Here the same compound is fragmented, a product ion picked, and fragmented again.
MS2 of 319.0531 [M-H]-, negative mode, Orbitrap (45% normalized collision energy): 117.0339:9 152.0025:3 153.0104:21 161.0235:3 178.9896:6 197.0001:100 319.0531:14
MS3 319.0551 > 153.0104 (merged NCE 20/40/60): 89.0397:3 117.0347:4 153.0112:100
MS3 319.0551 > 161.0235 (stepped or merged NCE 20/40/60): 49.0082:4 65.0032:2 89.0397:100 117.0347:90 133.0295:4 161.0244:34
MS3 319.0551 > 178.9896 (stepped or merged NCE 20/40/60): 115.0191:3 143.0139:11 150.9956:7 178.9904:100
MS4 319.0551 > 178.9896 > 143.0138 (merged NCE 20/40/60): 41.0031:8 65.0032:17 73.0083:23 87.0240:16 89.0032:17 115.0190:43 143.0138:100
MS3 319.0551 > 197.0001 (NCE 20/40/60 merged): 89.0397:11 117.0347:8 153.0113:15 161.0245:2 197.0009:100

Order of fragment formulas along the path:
C17H13ClFO3- -(C9H7FO2)-> C8H6ClO-
C17H13ClFO3- -(C8H8ClF)-> C9H5O3-
C17H13ClFO3- -(C8H9FO)-> C9H4ClO2- -(ClH)-> C9H3O2-
C17H13ClFO3- -(C8H7F)-> C9H6ClO3-
Q: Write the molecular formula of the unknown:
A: C17H14ClFO3
Q: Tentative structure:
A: O=C(C=Cc1ccc(Cl)c(O)c1)OCCc1ccc(F)cc1
Q: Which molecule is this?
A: (E)-4-FLUOROPHENETHYL 3-(4-CHLORO-3-HYDROXYPHENYL)ACRYLATE
